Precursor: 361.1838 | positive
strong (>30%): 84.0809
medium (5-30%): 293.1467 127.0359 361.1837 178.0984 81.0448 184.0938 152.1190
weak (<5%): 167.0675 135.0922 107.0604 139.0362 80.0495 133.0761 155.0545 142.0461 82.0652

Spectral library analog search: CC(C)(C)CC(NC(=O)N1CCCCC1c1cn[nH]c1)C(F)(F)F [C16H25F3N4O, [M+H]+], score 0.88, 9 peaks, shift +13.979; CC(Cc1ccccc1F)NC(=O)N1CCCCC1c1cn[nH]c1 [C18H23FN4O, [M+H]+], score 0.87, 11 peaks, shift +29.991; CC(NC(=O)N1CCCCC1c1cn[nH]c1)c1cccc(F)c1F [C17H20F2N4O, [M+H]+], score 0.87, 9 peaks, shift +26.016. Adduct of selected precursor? [M+H]+. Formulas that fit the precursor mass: C19H22F2N4O (+1.0 ppm), C21H28O3S (+1.7 ppm), C15H30F2O5S (-4.7 ppm), C16H28F4O2S (+5.3 ppm); 62 CHNOPSFCl formulas within 10 ppm. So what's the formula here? C19H22F2N4O. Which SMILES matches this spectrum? O=C(NCC1(c2ccc(F)cc2F)CC1)N1CCCCC1c1cn[nH]c1. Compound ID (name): N-{[1-(2,4-difluorophenyl)cyclopropyl]methyl}-2-(1H-pyrazol-4-yl)piperidine-1-carboxamide. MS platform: Bruker timsTOF Pro 2. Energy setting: stepped 20/40/60 eV. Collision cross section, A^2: 180.8.
